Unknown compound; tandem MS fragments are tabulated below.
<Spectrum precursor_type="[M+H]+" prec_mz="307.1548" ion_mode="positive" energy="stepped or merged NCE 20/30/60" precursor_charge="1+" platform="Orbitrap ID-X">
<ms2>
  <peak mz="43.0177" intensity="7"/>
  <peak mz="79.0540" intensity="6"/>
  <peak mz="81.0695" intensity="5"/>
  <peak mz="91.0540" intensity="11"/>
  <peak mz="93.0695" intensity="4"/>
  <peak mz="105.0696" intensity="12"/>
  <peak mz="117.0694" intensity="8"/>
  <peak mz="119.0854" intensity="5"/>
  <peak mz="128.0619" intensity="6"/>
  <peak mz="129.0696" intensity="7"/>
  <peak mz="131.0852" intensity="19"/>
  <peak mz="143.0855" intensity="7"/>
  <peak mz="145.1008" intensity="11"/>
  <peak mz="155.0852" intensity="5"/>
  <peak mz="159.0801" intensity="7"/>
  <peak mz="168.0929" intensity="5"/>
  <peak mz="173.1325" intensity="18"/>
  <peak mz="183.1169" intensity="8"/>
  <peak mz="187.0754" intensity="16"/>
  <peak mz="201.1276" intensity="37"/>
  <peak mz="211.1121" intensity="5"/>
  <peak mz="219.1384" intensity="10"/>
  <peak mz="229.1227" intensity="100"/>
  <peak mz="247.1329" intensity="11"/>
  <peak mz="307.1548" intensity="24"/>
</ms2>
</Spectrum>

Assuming [M+H]+, what neutral mass results? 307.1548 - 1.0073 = 306.1475 Da.
Against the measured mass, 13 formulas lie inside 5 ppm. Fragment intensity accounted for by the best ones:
C10H22N6O3S +0.4 ppm, 62%
C8H16F2N10O -0.5 ppm, 58%
C18H18N4O -1.8 ppm, 58%
C17H22O5 +2.6 ppm, 98%
C10H22N6O3S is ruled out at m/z 201.1276, a fragment that C17H22O5 explains as C14H17O+.
Fragment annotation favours C17H22O5, with a +2.6 ppm error and RDBE of 7.
Interpretation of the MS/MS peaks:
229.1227 C15H17O2+, loss of C2H6O3
201.1276 C14H17O+, loss of C3H6O4
187.0754 C12H11O2+, loss of C5H12O3
173.1325 C13H17+, loss of C4H6O5
131.0852 C10H11+, loss of C7H12O5
Rough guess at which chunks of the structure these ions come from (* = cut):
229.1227 *C1CCC(=C)C2CC3=C(C)C(=O)OC3(*)CC12C
NPClassifier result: Terpenoids; Sesquiterpenoids; Eudesmane sesquiterpenoids
Name: (9a-hydroxy-3,8a-dimethyl-5-methylidene-2-oxo-4,4a,6,7,8,9-hexahydrobenzo[f][1]benzofuran-8-yl) acetate; Formula: C17H22O5; SMILES: C=C1CCC(OC(C)=O)C2(C)CC3(O)OC(=O)C(C)=C3CC12
